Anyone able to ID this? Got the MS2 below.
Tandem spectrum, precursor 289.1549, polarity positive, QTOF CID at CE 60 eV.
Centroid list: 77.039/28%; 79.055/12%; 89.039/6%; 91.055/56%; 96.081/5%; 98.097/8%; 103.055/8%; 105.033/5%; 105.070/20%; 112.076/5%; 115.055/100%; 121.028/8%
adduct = [M+H]+
formula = C16H20N2O3
smiles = CC1C(=O)N(C)CCN1C(=O)c1ccccc1OC1CC1
name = 4-(2-cyclopropoxybenzoyl)-1,3-dimethylpiperazin-2-one
